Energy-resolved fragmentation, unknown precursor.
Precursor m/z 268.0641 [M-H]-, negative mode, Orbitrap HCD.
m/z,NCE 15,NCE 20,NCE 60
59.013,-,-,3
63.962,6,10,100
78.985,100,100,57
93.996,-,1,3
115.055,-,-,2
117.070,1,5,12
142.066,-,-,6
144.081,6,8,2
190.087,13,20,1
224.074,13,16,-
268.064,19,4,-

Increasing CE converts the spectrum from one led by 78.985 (CH3O2S-) to one led by 63.962 (O2S-).
{"fragments": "224.074 C11H14NO2S-, 190.087 C11H12NO2-, 117.070 C9H9-, 78.985 CH3O2S-, 63.962 O2S-", "formula": "C12H15NO4S", "smiles": "CS(=O)(=O)N1CCc2ccccc2C1CC(=O)O"}
